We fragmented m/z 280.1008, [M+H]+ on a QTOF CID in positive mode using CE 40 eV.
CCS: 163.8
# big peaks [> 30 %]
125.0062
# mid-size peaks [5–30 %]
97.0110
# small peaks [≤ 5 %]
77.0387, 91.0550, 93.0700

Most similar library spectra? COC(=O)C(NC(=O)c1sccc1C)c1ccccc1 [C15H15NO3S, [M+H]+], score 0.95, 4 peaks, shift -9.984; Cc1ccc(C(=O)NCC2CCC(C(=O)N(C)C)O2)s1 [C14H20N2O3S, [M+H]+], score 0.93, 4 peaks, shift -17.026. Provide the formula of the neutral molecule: C14H17NO3S. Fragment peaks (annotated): 125.0062 C6H5OS+; 97.0110 C5H5S+. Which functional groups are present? carboxylic acid; amide; piperidine; thiophene. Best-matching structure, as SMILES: Cc1cscc1C(=O)N1CCC2(CC1)CC2C(=O)O.
